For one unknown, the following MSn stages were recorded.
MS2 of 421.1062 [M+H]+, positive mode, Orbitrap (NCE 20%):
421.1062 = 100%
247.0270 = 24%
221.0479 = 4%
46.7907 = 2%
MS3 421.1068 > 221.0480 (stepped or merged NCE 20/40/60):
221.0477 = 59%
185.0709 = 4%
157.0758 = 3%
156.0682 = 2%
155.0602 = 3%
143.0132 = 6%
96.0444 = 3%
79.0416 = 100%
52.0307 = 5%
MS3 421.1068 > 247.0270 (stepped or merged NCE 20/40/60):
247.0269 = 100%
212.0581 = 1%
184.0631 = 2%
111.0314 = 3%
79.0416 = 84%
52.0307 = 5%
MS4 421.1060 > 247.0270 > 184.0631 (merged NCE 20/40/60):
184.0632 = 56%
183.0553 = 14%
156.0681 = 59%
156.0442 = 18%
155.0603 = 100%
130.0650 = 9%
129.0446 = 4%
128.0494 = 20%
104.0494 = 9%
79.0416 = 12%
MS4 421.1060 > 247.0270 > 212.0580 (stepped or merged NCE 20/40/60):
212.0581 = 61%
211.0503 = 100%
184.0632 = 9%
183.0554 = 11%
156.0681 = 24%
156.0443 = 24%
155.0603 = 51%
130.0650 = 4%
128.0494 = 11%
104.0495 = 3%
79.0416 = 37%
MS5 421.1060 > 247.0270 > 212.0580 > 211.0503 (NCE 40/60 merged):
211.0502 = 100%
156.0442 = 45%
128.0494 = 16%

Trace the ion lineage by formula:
C22H18ClN4O3+ -(C11H8N2O2)-> C11H10ClN2O+
C22H18ClN4O3+ -(C10H10N2O)-> C12H8ClN2O2+ -(CClO)-> C11H8N2O+
C22H18ClN4O3+ -(C10H10N2O)-> C12H8ClN2O2+ -(Cl)-> C12H8N2O2+ -(H)-> C12H7N2O2+
Formula	C22H17ClN4O3
Name	N-[3-chloro-4-(pyridin-4-yloxy)phenyl]-2-(3-methyl-4-oxo-3,4-dihydrophthalazin-1-yl)acetamide
Smiles	Cn1nc(CC(=O)Nc2ccc(Oc3ccncc3)c(Cl)c2)c2ccccc2c1=O
